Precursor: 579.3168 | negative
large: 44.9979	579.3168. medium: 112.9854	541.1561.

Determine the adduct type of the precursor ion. [M+HCOO]-
Neutral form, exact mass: 534.3193
Which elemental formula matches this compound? C30H46O8
Fragment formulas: 44.9979 CHO2-
Name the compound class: Steroids and steroid derivatives / Steroid lactones
How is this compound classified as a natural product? Terpenoids > Steroids > Cardenolides
Chemical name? Neriifolin
Assigned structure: COC1C(O)C(C)OC(OC2CCC3(C)C(CCC4C3CCC3(C)C(C5=CC(=O)OC5)CCC43O)C2)C1O
Instrument: Orbitrap ID-X
Which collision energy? NCE 15
